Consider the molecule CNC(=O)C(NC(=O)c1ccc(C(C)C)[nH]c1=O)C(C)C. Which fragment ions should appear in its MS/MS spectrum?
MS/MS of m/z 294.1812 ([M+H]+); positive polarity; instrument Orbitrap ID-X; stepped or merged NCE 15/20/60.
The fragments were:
- 30-100%: 182.081, 235.144, 263.139
- 5-30%: 136.076, 164.071
- 0-5%: 93.070, 108.081, 167.058, 217.133
